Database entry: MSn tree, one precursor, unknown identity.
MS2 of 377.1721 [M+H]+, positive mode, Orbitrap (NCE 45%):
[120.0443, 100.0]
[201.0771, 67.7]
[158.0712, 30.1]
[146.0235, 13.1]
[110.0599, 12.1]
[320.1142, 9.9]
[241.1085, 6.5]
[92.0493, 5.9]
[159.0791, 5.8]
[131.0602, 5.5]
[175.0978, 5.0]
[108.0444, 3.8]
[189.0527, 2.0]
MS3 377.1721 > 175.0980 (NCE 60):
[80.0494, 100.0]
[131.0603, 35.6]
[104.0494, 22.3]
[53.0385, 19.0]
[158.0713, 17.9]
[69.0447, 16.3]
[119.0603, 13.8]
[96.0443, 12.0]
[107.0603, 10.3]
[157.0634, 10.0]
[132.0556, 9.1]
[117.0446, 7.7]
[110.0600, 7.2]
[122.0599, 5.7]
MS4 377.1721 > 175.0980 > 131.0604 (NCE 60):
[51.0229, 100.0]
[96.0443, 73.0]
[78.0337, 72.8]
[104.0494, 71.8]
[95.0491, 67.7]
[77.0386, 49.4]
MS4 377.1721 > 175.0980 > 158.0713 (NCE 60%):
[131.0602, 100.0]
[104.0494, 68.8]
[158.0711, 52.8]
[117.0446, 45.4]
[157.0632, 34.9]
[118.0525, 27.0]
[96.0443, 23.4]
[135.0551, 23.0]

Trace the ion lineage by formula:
C20H21N6O2+ -(C11H10N2O2)-> C9H11N4+ -(CH4N2)-> C8H7N2+
C20H21N6O2+ -(C11H10N2O2)-> C9H11N4+ -(H3N)-> C9H8N3+
1. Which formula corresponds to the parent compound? C20H20N6O2
2. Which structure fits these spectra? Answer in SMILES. O=C(NCc1cccnc1-n1ccnc1)Nc1cccc(C(=O)NC2CC2)c1
